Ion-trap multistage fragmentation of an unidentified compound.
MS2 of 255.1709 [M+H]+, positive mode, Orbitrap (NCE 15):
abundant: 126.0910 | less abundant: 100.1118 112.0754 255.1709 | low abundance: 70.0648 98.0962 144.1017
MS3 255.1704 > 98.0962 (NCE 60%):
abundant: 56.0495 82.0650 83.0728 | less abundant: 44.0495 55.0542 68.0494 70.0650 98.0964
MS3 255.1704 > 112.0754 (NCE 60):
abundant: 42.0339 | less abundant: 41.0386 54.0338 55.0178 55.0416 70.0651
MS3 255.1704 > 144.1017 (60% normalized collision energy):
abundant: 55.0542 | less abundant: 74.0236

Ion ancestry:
C13H23N2O3+ -(C7H11NO3)-> C6H12N+
C13H23N2O3+ -(C7H13NO2)-> C6H10NO+
1. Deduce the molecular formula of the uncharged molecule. C13H22N2O3
2. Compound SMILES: CC1CCCCN1C(=O)N(CCC(=O)O)C1CC1
